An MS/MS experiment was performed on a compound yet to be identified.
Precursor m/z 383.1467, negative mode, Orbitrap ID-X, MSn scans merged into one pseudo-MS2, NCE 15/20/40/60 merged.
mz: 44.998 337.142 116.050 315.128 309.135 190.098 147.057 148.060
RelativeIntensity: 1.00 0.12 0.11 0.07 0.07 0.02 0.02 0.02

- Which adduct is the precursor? [M+HCOO]-
- Formula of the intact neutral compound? C17H18N6O2
- Structure, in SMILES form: c1ccccc1-n1cc(C(=O)Nc2cnn(CC3CCCO3)c2)nn1
